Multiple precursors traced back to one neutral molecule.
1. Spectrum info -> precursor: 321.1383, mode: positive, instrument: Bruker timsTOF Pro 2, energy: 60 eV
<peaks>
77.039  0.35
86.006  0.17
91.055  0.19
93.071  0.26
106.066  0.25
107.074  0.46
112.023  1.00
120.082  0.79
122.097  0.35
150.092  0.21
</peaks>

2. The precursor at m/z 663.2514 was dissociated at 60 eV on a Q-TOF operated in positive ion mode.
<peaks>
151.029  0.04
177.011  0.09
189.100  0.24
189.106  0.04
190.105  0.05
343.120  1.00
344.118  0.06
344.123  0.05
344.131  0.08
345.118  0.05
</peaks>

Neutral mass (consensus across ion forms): 320.1310 from 321.1383 as [M+H]+; 320.1311 from 663.2514 as [2M+Na]+
- Formula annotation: C15H20N4O2S
- Annotate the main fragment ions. from the [2M+Na]+ precursor, 343.120 C15H20N4NaO2S+, 189.100 C9H14N2NaO+
- Structure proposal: COc1nc(C)cc(C)c1CNC(=O)NC(C)c1nccs1
